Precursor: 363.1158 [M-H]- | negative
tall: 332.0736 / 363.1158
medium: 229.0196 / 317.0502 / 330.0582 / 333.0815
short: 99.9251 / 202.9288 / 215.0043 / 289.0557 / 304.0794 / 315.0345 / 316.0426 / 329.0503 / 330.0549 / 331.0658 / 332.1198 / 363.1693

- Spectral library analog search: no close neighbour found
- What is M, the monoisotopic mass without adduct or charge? 364.1245
- State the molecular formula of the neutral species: C21H20N2O2S
- Structure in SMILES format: Cc1cc(O)c(-c2ccc(C(C)CN)cc2)c2c1[nH]c(=O)c1sccc12
- Instrument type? Orbitrap ID-X, MSn scans merged into one pseudo-MS2
- Collision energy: merged NCE 20/40/45/60
